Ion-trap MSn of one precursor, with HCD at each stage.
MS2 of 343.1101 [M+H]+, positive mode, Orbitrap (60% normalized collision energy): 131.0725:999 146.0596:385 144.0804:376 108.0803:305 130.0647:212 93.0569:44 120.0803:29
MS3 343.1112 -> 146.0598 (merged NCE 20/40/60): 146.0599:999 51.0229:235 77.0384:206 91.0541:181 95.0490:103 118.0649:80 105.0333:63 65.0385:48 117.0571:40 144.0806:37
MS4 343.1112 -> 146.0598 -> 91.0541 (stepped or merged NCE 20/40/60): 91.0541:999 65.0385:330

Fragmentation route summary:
C18H19N2O3S+ -(C9H11NO2S)-> C9H8NO+ -(C2HNO)-> C7H7+
Molecular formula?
C18H18N2O3S
Which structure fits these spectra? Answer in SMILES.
Cc1ccc(NC(=O)CS(=O)(=O)c2cn(C)c3ccccc23)cc1
